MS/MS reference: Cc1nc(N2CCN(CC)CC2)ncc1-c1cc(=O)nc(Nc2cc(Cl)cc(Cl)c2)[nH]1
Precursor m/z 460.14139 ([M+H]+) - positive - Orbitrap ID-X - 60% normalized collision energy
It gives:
72.08050[18]
98.09615[5]
175.09763[6]
185.08189[9]
186.06628[5]
201.07715[7]
203.09270[52]
228.08798[100]
256.11902[5]
321.03082[7]
372.04123[5]
389.06815[14]
